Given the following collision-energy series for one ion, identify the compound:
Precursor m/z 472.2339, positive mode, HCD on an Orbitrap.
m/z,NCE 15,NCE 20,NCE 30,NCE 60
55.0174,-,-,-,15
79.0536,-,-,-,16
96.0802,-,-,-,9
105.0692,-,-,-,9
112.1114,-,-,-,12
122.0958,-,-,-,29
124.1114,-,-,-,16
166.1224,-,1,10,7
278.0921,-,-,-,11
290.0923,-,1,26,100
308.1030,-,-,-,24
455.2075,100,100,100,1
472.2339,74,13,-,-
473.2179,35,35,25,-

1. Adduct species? [M+H]+
2. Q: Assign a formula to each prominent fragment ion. 455.2075 C27H27N4O3+, 278.0921 C16H12N3O2+, 124.1114 C8H14N+, 122.0958 C8H12N+, 112.1114 C7H14N+, 79.0536 C6H7+, 55.0174 C3H3O+
3. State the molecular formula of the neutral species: C27H29N5O3
4. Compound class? Benzenoids > Benzene and substituted derivatives > Diphenylethers
5. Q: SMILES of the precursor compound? c1ccccc1Oc1ccc(-c2nn3c(c2C(N)=O)NCCC3C2CCN(C(=O)C=C)CC2)cc1
6. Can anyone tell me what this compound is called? Zanubrutinib
